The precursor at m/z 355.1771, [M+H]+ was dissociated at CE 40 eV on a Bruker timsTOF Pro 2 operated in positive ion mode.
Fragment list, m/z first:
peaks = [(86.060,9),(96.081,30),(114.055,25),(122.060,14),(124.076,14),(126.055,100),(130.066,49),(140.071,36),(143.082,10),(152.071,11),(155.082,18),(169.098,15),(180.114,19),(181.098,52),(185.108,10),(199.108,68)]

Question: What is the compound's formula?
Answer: C19H22N4O3
Question: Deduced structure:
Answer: C1C(N2CC(C(=O)NC)CC2=O)CN1C(=O)Cc1ccccc1CC#N
